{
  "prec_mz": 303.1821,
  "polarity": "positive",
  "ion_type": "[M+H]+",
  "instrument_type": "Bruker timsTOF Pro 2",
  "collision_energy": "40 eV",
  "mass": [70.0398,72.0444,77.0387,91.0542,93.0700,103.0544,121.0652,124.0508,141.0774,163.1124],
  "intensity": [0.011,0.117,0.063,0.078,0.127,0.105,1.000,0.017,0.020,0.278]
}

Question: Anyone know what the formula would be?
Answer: C16H22N4O2
Question: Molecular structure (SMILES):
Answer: CC(C)Oc1cccc(C(C)NC(=O)CCn2cncn2)c1
Question: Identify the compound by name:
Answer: N-{1-[3-(propan-2-yloxy)phenyl]ethyl}-3-(1H-1,2,4-triazol-1-yl)propanamide
